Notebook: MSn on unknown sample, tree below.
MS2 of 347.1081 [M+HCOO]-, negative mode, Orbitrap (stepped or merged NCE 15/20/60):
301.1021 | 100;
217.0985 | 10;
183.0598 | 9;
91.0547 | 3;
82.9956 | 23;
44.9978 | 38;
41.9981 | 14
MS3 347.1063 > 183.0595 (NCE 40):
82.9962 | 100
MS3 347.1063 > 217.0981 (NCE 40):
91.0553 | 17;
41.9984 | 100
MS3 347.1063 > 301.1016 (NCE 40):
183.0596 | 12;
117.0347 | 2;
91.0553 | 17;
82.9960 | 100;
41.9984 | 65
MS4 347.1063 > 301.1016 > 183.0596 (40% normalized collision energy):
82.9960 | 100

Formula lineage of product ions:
C17H19N2O4S- -(C9H8O3)-> C8H11N2OS-
C17H19N2O4S- -(C5H6O2S)-> C12H13N2O2-
C17H19N2O4S- -(CH2O2)-> C16H17N2O2S- -(C8H6O)-> C8H11N2OS-
1. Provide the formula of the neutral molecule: C16H18N2O2S
2. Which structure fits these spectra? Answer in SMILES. O=C(Cc1ccccc1)NCCCNC(=O)c1cccs1
